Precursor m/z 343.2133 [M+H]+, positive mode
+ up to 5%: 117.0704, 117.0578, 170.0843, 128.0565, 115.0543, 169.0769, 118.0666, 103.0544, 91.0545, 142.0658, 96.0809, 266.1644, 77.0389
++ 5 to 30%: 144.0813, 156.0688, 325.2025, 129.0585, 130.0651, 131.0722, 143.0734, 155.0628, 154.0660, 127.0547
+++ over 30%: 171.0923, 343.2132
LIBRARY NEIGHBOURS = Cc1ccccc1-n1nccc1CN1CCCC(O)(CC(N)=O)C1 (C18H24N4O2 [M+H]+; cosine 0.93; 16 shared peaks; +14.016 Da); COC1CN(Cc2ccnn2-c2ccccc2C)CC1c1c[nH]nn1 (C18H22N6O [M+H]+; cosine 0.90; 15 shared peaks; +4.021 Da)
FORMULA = C19H26N4O2
NEUTRAL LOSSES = H2O (water) to 325.2025
SMILES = CNC(=O)CC1(O)CCCN(Cc2ccnn2-c2ccccc2C)C1
NAME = 2-(3-hydroxy-1-{[1-(2-methylphenyl)-1H-pyrazol-5-yl]methyl}piperidin-3-yl)-N-methylacetamide
INSTRUMENT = Bruker timsTOF Pro 2
COLLISION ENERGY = stepped 20/40/60 eV
CCS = 177.0
